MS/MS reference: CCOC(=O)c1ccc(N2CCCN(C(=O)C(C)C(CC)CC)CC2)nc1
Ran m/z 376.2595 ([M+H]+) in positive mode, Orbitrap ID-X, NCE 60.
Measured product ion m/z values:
│ m/z (Th) │ Intensity │ annotation │
│ 57.0699 │ 100 │ C4H9+ │
│ 179.0817 │ 27 │ C9H11N2O2+ │
│ 58.0651 │ 10 │ C3H8N+ │
│ 165.0660 │ 10 │ C8H9N2O2+ │
│ 151.0502 │ 7 │ C7H7N2O2+ │
│ 193.0974 │ 6 │ C10H13N2O2+ │
│ 207.1130 │ 5 │ C11H15N2O2+ │
│ 41.0387 │ 2 │ C3H5+ │
